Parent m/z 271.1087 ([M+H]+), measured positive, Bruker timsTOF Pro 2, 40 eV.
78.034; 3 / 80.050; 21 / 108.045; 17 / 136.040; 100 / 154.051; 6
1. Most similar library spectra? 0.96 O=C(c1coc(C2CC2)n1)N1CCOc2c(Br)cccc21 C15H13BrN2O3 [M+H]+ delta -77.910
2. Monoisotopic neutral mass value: 270.1004
3. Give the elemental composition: C15H14N2O3
4. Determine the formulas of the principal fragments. 136.040 C7H6NO2+; 108.045 C6H6NO+; 80.050 C5H6N+; 78.034 C5H4N+
5. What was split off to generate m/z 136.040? C8H9NO
6. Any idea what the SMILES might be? c1oc(C2CC2)nc1C(=O)N1CCOc2ccccc21
